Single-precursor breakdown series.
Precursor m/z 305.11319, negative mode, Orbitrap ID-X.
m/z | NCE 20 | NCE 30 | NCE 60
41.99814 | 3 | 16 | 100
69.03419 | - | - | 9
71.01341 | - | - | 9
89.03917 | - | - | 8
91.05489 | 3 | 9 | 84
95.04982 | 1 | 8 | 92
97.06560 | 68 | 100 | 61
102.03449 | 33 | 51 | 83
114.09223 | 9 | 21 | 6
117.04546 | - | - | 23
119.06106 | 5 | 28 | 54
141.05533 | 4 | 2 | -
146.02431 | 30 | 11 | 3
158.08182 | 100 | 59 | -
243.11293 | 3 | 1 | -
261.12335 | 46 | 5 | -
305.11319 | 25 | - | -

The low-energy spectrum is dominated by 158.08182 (C7H12NO3-), the high-energy spectrum by 41.99814 (CNO-).
{"adduct": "[M-H]-", "fragments": "261.12335 C14H17N2O3-, 158.08182 C7H12NO3-, 146.02431 C8H4NO2-, 119.06106 C7H7N2-, 117.04546 C7H5N2-, 114.09223 C6H12NO-, 102.03449 C7H4N-, 97.06560 C6H9O-", "formula": "C15H18N2O5", "smiles": "O=C(O)CCCCCC(=O)NN=Cc1ccccc1C(=O)O", "name": "IDE1"}
